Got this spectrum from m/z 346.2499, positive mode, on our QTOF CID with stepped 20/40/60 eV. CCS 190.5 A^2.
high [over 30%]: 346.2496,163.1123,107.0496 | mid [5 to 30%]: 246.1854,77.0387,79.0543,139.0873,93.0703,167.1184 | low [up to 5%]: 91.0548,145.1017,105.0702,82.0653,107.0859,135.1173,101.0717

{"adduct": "[M+H]+", "formula": "C20H31N3O2", "smiles": "CC(C)COc1cccc(CN2CCC(N3CCCNC3=O)CC2)c1"}
